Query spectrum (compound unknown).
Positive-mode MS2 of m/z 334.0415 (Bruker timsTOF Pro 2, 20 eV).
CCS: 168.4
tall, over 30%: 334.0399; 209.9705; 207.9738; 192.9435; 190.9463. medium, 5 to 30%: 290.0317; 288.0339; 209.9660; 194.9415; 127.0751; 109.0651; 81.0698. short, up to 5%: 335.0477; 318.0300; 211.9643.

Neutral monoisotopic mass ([M+H]+): 334.0415 - 1.0073 = 333.0342 Da
formula_candidates=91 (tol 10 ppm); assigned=C14H14Cl2FNO3; error=+2.2 ppm; rdbe=7
With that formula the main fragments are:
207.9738 C7H5Cl2FNO+, loss of C7H10O2
190.9463 C7H2Cl2FO+, loss of C7H13NO2
127.0751 C7H11O2+, loss of C7H4Cl2FNO
109.0651 C7H9O+, loss of C7H6Cl2FNO2
81.0698 C6H9+, loss of C8H6Cl2FNO3
Each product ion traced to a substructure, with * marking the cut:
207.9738 *NC(=O)c1cc(F)c(Cl)cc1Cl
190.9463 *C(=O)c1cc(F)c(Cl)cc1Cl
127.0751 *C1CCC(C(=O)O)CC1
109.0651 *C(=O)C1CCC(*)CC1
Output: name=4-(2,4-dichloro-5-fluorobenzamido)cyclohexane-1-carboxylic acid; formula=C14H14Cl2FNO3; smiles=O=C(NC1CCC(C(=O)O)CC1)c1cc(F)c(Cl)cc1Cl
